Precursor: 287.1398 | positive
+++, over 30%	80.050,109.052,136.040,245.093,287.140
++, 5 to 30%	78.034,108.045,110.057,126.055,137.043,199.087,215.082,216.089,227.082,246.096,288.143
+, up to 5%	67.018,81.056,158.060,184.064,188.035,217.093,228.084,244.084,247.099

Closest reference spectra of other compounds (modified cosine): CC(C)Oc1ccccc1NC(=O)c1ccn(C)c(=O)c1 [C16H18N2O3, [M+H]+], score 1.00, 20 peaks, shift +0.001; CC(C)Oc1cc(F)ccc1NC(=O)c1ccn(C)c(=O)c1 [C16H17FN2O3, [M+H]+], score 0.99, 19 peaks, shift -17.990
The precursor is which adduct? [M+H-H2O]+
Possible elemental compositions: C11H23F3N2O2S (-0.5 ppm), C16H20N2O4 (+2.6 ppm), C16H21ClN4 (-7.8 ppm), C11H18F2N6O2 (-9.3 ppm); 29 CHNOPSFCl formulas within 10 ppm
Top-ranked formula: C16H20N2O4
Formula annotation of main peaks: 245.093 C13H13N2O3+, 227.082 C13H11N2O2+, 216.089 C12H12N2O2+, 215.082 C12H11N2O2+, 136.040 C7H6NO2+, 109.052 C6H7NO+, 108.045 C6H6NO+, 80.050 C5H6N+
What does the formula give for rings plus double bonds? 8
Translate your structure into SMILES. C=CC(C)(CCOC)C(=O)Nc1ccc2c(c1)OCC(=O)N2
Which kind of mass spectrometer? Bruker timsTOF Pro 2
Energy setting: stepped 20/40/60 eV
CCS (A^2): 171.9
